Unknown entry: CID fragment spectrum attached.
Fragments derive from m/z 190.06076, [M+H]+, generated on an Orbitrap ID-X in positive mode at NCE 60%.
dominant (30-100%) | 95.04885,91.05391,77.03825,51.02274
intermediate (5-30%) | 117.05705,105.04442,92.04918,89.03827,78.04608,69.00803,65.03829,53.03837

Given [M+H]+, one obtains M = 190.06076 - 1.0073 = 189.0535 Da.
My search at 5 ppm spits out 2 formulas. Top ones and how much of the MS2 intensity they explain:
C6H11ClF3N +1.4 ppm, 0%
C9H7N3O2 -1.8 ppm, 100%
Of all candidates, C9H7N3O2 explains the product ions best (-1.8 ppm, RDBE 8).
Assigned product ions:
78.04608 C6H6+, loss of C3H2N3O2
77.03825 C6H5+, loss of C3H3N3O2; phenyl
Formula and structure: C9H7N3O2; O=C(O)c1cnnn1-c1ccccc1
